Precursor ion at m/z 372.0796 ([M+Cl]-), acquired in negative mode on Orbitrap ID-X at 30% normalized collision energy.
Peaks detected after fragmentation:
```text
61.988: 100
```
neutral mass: 337.1096
candidate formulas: C9H18F3N3O7 (+1.5 ppm), C15H19N3O4S (+1.7 ppm), C14H24ClNO4S (-3.7 ppm); 36 CHNOPSFCl formulas within 5 ppm
formula: C15H19N3O4S
rdbe: 8
